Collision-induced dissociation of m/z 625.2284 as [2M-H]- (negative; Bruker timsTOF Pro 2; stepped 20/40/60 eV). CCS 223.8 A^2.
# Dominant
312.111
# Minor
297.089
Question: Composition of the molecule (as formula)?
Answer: C15H15N5O3
Question: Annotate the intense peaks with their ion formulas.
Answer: 312.111 C15H14N5O3-
Question: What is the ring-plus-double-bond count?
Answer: 11
